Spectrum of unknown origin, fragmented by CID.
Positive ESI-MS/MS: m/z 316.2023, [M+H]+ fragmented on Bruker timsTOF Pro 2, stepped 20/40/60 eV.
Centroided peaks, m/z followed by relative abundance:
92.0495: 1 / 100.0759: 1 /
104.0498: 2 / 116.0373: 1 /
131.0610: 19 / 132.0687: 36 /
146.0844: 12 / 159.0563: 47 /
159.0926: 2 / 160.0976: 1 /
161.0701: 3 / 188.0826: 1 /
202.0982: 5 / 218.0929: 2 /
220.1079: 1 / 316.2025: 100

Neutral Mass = 315.1947
Precursor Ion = C18H26N3O2+
Fragments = 159.0563 C9H7N2O+, 132.0687 C8H8N2+, 131.0610 C8H7N2+
Formula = C18H25N3O2
Rdbe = 8
Groups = amide, benzene ring, imidazole
Smiles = CC(C)CC1CCOCCN1C(=O)c1ccc2c(c1)ncn2C
Name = 1-methyl-5-[5-(2-methylpropyl)-1,4-oxazepane-4-carbonyl]-1H-1,3-benzodiazole
